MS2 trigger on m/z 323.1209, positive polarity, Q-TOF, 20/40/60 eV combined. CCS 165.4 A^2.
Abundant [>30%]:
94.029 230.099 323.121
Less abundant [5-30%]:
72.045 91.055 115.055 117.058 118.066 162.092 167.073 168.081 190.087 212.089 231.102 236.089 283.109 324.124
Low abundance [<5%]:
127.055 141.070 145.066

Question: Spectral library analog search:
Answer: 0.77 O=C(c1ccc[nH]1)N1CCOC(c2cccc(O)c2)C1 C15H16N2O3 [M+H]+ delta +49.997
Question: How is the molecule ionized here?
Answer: [M+H]+
Question: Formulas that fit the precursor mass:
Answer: C9H22ClF2N4O2P (-0.2 ppm), C16H16F2N2O3 (+2.2 ppm), C10H18F4N2O5 (-4.8 ppm); 60 CHNOPSFCl formulas within 10 ppm
Question: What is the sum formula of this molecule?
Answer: C16H16F2N2O3
Question: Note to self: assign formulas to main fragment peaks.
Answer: 230.099 C11H14F2NO2+, 94.029 C5H4NO+, 91.055 C7H7+
Question: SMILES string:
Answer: C1CN(C(=O)c2ccc[nH]2)CC(c2cccc(OC(F)F)c2)O1
